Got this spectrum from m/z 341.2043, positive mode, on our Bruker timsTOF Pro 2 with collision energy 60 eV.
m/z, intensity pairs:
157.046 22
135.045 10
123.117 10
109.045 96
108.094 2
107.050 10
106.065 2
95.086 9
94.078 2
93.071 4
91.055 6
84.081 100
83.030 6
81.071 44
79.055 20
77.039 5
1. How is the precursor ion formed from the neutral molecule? [M+H]+
2. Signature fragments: 84.081 = tetrahydropyridinium (piperidine type)
3. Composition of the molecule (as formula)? C18H26F2N2O2
4. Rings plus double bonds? 6
5. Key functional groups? amide, secondary amine, benzene ring, piperidine
6. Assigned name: 2-[2-(difluoromethoxy)phenyl]-N-(2,2,6,6-tetramethylpiperidin-4-yl)acetamide
7. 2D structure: CC1(C)CC(NC(=O)Cc2ccccc2OC(F)F)CC(C)(C)N1
